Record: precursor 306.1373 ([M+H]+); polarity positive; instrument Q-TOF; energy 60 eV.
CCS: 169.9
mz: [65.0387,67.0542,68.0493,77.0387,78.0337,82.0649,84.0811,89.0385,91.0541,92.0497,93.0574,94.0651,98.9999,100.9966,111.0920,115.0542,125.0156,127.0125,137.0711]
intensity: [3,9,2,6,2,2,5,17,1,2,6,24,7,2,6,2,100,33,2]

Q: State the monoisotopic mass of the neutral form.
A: 305.1295
Q: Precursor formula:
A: C16H21ClN3O+
Q: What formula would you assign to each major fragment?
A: 125.0156 C7H6Cl+, 111.0920 C6H11N2+, 94.0651 C6H8N+, 93.0574 C6H7N+, 89.0385 C7H5+, 84.0811 C5H10N+, 77.0387 C6H5+, 67.0542 C5H7+
Q: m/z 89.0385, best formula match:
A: C7H5+
Q: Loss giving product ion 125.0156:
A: C9H15N3O
Q: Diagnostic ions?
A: 125.0156 = chlorobenzyl, 84.0811 = tetrahydropyridinium (piperidine type), 77.0387 = phenyl
Q: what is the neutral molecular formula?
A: C16H20ClN3O
Q: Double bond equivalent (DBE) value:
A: 8
Q: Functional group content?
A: nitrile, urea, benzene ring, piperidine, aryl chloride
Q: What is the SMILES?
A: C1CC(C#N)CCN1C(=O)NC(C)Cc1ccccc1Cl
